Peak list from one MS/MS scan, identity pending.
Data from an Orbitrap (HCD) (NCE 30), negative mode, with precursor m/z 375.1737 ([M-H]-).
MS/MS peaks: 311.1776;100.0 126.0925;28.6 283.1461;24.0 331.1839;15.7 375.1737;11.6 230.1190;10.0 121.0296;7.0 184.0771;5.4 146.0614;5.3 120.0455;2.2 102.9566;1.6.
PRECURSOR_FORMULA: C20H24FN2O4-
Calculated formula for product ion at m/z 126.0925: C7H12NO-
Molecular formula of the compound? C20H25FN2O4
Candidate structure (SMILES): O=C(O)c1ccc(C(=O)N2CCC(NC(=O)C3CCCCC3)CC2)c(F)c1
